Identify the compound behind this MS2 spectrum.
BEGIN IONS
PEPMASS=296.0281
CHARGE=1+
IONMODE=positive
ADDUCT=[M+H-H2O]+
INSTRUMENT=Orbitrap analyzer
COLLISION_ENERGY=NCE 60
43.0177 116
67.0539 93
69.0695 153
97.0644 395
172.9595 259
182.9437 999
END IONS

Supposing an [M+H-H2O]+ ion, M works out to 296.0281 + 17.0033 = 313.0314 Da.
Elemental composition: C13H16BrNO3, +0.1 ppm, RDBE 6.
Working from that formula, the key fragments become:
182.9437 C7H4BrO+, loss of C6H11NO
97.0644 C6H9O+, loss of C7H6BrNO
69.0695 C5H9+, loss of C8H6BrNO2
67.0539 C5H7+, loss of C8H8BrNO2
43.0177 C2H3O+, loss of C11H12BrNO
Q: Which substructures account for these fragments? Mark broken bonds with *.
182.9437 *C(=O)c1cccc(Br)c1
97.0644 *CC1(*)CCOCC1
So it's O=C(NCC1(O)CCOCC1)c1cccc(Br)c1, which fits C13H16BrNO3.
